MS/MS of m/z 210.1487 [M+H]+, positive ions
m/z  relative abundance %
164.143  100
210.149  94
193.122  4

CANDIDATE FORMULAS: C12H19NO2 (-0.7 ppm), C7H20ClN5 (+3.3 ppm), C5H19N7S (-4.0 ppm)
FORMULA: C12H19NO2
FRAGMENTS: 193.122 C12H17O2+, 164.143 C11H18N+
SMILES: C1C2CC3CC(C2)CC1(C(N)C(=O)O)C3
INSTRUMENT: Orbitrap ID-X
COLLISION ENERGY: 20% (normalized)
